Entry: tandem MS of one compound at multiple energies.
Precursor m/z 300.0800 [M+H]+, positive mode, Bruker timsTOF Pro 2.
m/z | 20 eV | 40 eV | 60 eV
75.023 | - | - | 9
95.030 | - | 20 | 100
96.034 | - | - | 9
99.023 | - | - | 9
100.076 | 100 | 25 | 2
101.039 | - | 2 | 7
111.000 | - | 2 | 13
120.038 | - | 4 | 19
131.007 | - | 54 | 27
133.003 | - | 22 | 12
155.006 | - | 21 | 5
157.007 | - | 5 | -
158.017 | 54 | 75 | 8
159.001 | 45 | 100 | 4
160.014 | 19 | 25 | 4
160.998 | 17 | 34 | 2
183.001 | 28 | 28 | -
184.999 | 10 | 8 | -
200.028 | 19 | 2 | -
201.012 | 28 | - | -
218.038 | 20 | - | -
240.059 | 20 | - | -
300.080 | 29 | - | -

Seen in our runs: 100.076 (C5H10NO+) tops the low-energy scan, 95.030 (C6H4F+) tops the high-energy scan.
{"fragments": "240.059 C12H12ClFNO+; 218.038 C9H10ClFNO2+; 201.012 C9H7ClFO2+; 200.028 C9H8ClFNO+; 183.001 C9H5ClFO+; 158.017 C7H6ClFN+; 155.006 C8H5ClF+; 131.007 C6H5ClF+", "formula": "C14H15ClFNO3", "smiles": "c1cc(C(CC(=O)O)NC(=O)CCC=C)cc(F)c1Cl"}
